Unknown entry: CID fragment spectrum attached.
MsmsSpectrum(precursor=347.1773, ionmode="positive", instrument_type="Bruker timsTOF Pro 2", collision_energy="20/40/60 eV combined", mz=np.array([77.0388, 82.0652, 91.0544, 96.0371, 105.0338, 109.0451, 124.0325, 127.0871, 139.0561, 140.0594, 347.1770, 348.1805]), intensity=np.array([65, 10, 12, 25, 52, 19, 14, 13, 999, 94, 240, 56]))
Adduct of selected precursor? [M+H]+. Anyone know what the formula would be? C19H23FN2O3. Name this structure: N-{1-[(3-fluoro-4-methoxyphenyl)methyl]piperidin-4-yl}-5-methylfuran-2-carboxamide. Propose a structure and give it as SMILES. COc1ccc(CN2CCC(NC(=O)c3ccc(C)o3)CC2)cc1F.
